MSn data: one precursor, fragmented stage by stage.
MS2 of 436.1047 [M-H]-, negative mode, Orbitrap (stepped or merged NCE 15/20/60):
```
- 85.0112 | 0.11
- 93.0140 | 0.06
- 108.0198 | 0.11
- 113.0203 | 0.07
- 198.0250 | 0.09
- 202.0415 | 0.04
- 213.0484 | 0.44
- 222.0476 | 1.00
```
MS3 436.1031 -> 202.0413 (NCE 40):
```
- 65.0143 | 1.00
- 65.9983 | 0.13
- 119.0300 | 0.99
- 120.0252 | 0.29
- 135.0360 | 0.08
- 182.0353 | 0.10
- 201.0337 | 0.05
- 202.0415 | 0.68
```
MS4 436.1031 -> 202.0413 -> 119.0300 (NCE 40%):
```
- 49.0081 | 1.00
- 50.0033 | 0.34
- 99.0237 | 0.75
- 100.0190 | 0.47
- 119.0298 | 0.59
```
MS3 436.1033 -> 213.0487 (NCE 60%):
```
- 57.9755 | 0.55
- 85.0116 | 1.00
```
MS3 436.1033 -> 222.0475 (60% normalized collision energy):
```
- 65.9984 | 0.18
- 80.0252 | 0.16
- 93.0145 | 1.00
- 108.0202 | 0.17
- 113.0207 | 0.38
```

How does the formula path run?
C22H16F2N5OS- -(C10H7F2N3O)-> C12H9N2S-
1. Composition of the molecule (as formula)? C22H17F2N5OS
2. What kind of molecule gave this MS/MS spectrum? Benzenoids > Benzene and substituted derivatives > Phenylpropanes
3. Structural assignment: CC(c1nc(-c2ccc(C#N)cc2)cs1)C(O)(Cn1cncn1)c1cc(F)ccc1F
4. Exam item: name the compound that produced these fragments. Isavuconazole
